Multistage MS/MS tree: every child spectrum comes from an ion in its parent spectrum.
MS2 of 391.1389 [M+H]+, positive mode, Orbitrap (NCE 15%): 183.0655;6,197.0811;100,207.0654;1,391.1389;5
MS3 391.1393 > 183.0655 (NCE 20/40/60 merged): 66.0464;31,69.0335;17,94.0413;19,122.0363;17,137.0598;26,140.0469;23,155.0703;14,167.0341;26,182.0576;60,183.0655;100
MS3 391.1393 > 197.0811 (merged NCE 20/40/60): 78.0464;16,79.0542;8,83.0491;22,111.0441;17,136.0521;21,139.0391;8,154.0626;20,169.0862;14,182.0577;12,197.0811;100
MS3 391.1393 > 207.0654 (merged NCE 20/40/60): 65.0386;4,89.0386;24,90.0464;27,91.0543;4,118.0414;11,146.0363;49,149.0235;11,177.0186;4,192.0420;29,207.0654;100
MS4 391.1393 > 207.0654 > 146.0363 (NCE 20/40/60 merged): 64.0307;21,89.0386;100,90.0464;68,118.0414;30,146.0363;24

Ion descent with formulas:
C20H23O8+ -(C11H12O4)-> C9H11O4+
C20H23O8+ -(C10H10O4)-> C10H13O4+
C20H23O8+ -(C9H12O4)-> C11H11O4+ -(C2H5O2)-> C9H6O2+
FORMULA: C20H22O8
SMILES: O(C)c1c(OC)c(OC)cc2c1OCC1c3cc(O)c(OC)c(OC)c3OC21
